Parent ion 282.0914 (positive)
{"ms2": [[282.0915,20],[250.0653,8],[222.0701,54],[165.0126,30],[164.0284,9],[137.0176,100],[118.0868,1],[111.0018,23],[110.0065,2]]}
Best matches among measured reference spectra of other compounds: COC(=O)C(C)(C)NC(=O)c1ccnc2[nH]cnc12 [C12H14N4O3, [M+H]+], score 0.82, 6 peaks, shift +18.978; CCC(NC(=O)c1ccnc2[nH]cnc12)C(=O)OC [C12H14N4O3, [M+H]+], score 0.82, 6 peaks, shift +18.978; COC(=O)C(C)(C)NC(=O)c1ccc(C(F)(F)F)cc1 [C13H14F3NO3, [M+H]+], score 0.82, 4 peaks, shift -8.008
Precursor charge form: [M+H]+
Formulas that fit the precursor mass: C12H15N3O3S (+2.5 ppm), C11H17ClFNO4 (+3.9 ppm), C8H14F2N5O2P (-4.2 ppm), C7H16ClN7OS (+5.6 ppm), C10H12FN7S (-6.3 ppm); 32 CHNOPSFCl formulas within 10 ppm
Which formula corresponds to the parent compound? C12H15N3O3S
Assign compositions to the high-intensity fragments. 222.0701 C10H12N3OS+, 165.0126 C7H5N2OS+, 137.0176 C6H5N2S+
Q: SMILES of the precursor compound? COC(=O)C(C)(C)NC(=O)Cc1cn2ccsc2n1
Title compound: methyl 2-(2-{imidazo[2,1-b][1,3]thiazol-6-yl}acetamido)-2-methylpropanoate
MS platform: Bruker timsTOF Pro 2
Energy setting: 20/40/60 eV combined
Collision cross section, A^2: 163.5
